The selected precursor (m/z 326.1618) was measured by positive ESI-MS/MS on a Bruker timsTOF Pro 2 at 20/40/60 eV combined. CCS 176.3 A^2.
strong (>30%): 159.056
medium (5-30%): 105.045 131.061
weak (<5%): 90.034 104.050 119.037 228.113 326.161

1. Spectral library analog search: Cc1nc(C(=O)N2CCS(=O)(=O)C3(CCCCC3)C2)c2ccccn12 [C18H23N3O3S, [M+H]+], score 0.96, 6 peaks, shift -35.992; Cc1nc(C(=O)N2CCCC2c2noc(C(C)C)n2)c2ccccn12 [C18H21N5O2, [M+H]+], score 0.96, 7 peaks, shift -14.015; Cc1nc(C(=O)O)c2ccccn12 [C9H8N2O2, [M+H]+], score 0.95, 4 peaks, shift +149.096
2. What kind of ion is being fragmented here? [M+H]+
3. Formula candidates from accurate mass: C17H19N5O2 (+2.0 ppm), C11H21F2N5O4 (-5.0 ppm), C14H25F2NO3S (+6.8 ppm); 31 CHNOPSFCl formulas within 10 ppm
4. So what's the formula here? C17H19N5O2
5. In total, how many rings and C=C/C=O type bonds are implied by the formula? 11
6. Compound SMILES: CCc1nc(C2CCCN2C(=O)c2nc(C)n3ccccc23)no1
7. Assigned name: 5-ethyl-3-(1-{3-methylimidazo[1,5-a]pyridine-1-carbonyl}pyrrolidin-2-yl)-1,2,4-oxadiazole
